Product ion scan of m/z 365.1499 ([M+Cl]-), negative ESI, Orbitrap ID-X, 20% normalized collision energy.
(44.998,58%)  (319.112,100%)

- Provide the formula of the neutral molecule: C16H22N6O2
- RDBE: 9
